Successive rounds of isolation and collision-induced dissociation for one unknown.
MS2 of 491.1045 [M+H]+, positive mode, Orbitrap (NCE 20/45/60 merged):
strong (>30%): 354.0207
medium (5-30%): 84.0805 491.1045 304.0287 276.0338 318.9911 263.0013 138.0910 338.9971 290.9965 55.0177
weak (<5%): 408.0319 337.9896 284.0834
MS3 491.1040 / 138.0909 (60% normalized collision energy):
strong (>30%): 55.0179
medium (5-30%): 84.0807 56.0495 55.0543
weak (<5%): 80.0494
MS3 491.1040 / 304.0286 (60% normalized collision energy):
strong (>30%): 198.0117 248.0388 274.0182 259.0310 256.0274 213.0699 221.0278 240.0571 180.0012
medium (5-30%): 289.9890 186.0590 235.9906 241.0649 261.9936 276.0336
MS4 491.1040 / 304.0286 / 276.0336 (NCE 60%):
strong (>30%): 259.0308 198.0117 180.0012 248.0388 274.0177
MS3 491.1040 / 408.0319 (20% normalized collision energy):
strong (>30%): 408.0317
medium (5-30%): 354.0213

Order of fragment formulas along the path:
C23H22Cl2FN4O3+, minus C15H10Cl2FN3O2 gives C8H12NO+
C23H22Cl2FN4O3+, minus C9H14ClNO gives C14H8ClFN3O2+, minus CO gives C13H8ClFN3O+
1. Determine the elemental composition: C23H21Cl2FN4O3
2. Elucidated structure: C=CC(=O)N1CCC(Oc2cc3c(Nc4ccc(Cl)c(Cl)c4F)ncnc3cc2OC)CC1
3. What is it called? Poziotinib
